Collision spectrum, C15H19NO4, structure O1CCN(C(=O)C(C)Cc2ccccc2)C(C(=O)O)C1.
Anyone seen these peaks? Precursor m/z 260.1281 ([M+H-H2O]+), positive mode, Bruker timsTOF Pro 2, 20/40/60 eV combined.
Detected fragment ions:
260.1277 43 C15H18NO3+
147.0815 51 C10H11O+
125.0386 37
119.0854 89 C9H11+
91.0554 999 C7H7+
86.0617 734 C4H8NO+
CCS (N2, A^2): 152.7
